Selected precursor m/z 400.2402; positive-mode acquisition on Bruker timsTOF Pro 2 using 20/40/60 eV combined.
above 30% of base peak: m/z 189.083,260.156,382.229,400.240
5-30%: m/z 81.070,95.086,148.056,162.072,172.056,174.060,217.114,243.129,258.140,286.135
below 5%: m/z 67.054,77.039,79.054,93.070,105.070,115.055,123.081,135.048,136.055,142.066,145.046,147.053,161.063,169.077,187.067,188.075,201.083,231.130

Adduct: [M+H]+
Neutral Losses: H2O (water) to 382.229
Formula: C23H30FN3O2
Smiles: CC1(C)Cc2c(cnn2-c2ccc(F)cc2)CN(C(=O)CC2CCCCC2O)C1
